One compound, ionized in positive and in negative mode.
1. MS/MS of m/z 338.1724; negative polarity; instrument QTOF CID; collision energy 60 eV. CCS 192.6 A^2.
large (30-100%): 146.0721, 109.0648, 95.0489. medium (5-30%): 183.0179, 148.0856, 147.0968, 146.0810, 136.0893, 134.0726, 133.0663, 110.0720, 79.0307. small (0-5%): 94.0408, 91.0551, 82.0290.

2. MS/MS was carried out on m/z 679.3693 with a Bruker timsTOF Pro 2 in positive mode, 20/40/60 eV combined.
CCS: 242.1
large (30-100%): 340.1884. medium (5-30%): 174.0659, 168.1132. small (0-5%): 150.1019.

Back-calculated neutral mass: 339.1797 from 338.1724 as [M-H]-; 339.1810 from 679.3693 as [2M+H]+.
{"formula": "C17H21N7O", "fragments": "from the [2M+H]+ precursor, 340.1884 C17H22N7O+; 174.0659 C9H8N3O+; 150.1019 C8H12N3+", "smiles": "CCc1nnc2n1CC(NC(=O)c1cnc3c(c1)c(C)nn3C)CC2"}
